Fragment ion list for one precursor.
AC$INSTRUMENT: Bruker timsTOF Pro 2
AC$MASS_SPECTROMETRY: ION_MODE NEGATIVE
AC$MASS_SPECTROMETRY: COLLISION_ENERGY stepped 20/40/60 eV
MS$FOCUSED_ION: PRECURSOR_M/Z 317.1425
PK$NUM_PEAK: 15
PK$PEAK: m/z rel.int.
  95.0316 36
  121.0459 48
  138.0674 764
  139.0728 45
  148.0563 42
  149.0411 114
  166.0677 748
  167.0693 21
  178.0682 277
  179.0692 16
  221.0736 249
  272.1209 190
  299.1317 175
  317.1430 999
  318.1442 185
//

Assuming [M-H]-, subtracting the adduct gives 317.1425 + 1.0073 = 318.1498 Da for the neutral.
Note: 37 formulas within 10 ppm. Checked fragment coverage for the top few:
C13H20F2N4O3 -1.8 ppm, 84%
C16H19FN4O2 +1.8 ppm, 91%
C11H20ClFN8 +4.5 ppm, 78%
The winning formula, C16H19FN4O2, shows a +1.8 ppm deviation and RDBE 9.
Diagnostic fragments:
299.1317 C16H16FN4O-, loss of water (H2O)
272.1209 C15H15FN3O-, loss of formamide (or NH3 + CO) (CH3NO)
221.0736 C11H10FN2O2-, loss of C5H8N2
178.0682 C10H9FNO-, loss of C6H9N3O
166.0677 C9H9FNO-, loss of C7H9N3O
149.0411 C9H6FO-, loss of C7H12N4O
148.0563 C9H7FN-, loss of C7H11N3O2
138.0674 C6H8N3O-, loss of C10H10FNO
121.0459 C8H6F-, loss of C8H12N4O2
Suggested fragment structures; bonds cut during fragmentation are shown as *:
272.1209 *C(CNC(=O)c1cc(C)nn1C)Cc1ccc(F)cc1
221.0736 *C(=O)NCC(Cc1ccc(F)cc1)C(N)=O
178.0682 *CC(Cc1ccc(F)cc1)C(N)=O
166.0677 *C(Cc1ccc(F)cc1)C(N)=O
Final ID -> C(CNC(=O)c1cc(C)nn1C)(Cc1ccc(F)cc1)C(N)=O | C16H19FN4O2
